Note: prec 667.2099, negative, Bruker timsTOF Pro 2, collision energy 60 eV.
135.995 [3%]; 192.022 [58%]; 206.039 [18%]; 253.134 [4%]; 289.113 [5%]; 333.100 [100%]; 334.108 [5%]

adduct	[2M-H]-
formula	C17H19ClN2O3
fragments	253.134 C16H17N2O-; 206.039 C11H9ClNO-; 192.022 C10H7ClNO-
groups	carboxylic acid; tertiary amine; benzene ring; piperidine; aryl chloride
smiles	Cc1nc(CN2CCCCC2C(=O)O)oc1-c1ccc(Cl)cc1
name	1-{[5-(4-chlorophenyl)-4-methyl-1,3-oxazol-2-yl]methyl}piperidine-2-carboxylic acid
